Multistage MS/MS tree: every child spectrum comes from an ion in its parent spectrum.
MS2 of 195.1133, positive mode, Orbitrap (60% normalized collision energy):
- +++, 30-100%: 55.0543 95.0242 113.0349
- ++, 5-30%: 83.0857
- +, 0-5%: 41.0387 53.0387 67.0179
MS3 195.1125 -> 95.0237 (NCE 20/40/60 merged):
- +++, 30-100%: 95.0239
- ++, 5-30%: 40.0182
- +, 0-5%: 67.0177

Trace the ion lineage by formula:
C10H15N2O2+ -(C6H12O)-> C4H3N2O+
Adduct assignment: [M+H]+. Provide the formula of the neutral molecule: C10H14N2O2. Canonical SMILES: C1CCCC(n2ccc(C(=O)O)n2)C1. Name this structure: 1-cyclohexyl-1H-pyrazole-3-carboxylic acid.
